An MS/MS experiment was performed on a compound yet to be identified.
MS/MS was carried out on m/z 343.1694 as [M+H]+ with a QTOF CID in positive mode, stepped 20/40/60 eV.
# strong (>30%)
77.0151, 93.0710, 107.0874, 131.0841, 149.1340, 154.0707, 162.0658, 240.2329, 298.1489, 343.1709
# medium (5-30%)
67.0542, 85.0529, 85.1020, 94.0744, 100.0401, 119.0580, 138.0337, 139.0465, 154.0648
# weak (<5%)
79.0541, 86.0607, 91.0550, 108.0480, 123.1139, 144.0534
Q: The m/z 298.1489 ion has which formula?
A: C15H24NO3S+
Q: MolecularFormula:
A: C16H26N2O4S
Q: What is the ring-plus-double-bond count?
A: 5
Q: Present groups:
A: amide; sulfonamide; morpholine
Q: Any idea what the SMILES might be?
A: NC(=O)C1CN(S(=O)(=O)CC2C3CC4CC(C3)CC2C4)CCO1
